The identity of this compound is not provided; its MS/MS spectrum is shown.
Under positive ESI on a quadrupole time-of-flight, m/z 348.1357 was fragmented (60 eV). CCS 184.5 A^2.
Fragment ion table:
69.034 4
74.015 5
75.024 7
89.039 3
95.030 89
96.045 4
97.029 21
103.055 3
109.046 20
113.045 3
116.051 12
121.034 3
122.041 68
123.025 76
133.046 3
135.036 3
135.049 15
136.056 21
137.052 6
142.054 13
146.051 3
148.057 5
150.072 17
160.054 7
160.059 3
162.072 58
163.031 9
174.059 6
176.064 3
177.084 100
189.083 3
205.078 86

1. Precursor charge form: [M+H]+
2. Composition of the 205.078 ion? C11H10FN2O+
3. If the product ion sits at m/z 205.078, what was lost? C6H9NO3
4. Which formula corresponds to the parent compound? C17H18FN3O4
5. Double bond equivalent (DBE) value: 10
6. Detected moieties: amide; alcohol; benzene ring; aryl fluoride
7. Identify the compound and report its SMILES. CC1(c2nnc(-c3cccc(F)c3)o2)CN(C(=O)C2(O)CCOC2)C1
